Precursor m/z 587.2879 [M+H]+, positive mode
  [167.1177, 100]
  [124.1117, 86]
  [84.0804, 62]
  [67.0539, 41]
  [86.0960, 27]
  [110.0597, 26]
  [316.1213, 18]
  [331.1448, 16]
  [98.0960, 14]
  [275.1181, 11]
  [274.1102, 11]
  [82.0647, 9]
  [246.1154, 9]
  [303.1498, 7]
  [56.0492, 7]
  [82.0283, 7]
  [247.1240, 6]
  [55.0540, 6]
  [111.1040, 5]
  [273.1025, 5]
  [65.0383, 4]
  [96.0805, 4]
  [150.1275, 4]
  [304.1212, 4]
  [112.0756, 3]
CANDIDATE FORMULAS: C29H45F2N2O4PS (+0.1 ppm), C26H43F4N2O6P (+1.9 ppm), C24H40FN8O6P (+2.3 ppm), C33H38N4O6 (+2.5 ppm); 223 CHNOPSFCl formulas within 5 ppm
FORMULA: C33H38N4O6
CLASS: Camptothecins
NP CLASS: Alkaloids; Tryptophan alkaloids
SMILES: CCc1c2c(nc3ccc(OC(=O)N4CCC(N5CCCCC5)CC4)cc13)-c1cc3c(c(=O)n1C2)COC(=O)C3(O)CC
NAME: irinotecan
REPORTED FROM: Taiwanofungus camphoratus, Glycyrrhiza glabra
INSTRUMENT: Orbitrap ID-X
COLLISION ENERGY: NCE 60%
